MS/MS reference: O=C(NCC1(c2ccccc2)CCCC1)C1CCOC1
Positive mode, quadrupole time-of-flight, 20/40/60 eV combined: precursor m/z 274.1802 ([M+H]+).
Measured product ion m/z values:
65.039; 3 [C5H5+]
71.049; 3 [C4H7O+]
79.054; 2 [C6H7+]
81.070; 9 [C6H9+]
91.054; 100 [C7H7+]
99.044; 15 [C5H7O2+]
115.054; 3 [C9H7+]
116.071; 14 [C5H10NO2+]
117.071; 8 [C9H9+]
159.117; 17 [C12H15+]
176.144; 16 [C12H18N+]
274.181; 50 [C17H24NO2+]
CCS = 164.6
